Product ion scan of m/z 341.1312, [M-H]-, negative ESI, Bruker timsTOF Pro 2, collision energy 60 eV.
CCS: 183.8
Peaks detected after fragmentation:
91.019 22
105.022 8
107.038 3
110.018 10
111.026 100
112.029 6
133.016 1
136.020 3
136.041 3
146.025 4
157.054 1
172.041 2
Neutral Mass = 342.1380
Precursor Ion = C19H18FN2O3-
Formula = C19H19FN2O3
Name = 2-fluoro-4-hydroxy-N-[(1-methyl-5-oxo-2-phenylpyrrolidin-3-yl)methyl]benzamide
Smiles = N1(C)C(=O)CC(CNC(=O)c2ccc(O)cc2F)C1c1ccccc1
